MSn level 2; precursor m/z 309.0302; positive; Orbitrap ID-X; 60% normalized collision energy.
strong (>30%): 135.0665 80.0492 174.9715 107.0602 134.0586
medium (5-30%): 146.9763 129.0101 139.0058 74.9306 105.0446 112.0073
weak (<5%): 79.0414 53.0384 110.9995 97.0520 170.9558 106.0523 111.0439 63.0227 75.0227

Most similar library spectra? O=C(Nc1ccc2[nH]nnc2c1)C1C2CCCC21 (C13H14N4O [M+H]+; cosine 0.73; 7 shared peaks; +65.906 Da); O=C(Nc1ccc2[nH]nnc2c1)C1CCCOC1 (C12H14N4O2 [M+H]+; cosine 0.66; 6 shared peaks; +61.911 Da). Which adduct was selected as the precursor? [M+H]+. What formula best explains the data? C13H10Cl2N4O. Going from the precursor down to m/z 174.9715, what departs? C6H6N4. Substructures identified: phenol, aniline nitrogen, benzene ring, aryl chloride. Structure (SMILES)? Oc1c(Cl)cc(Cl)cc1CNc1ccc2n[nH]nc2c1.
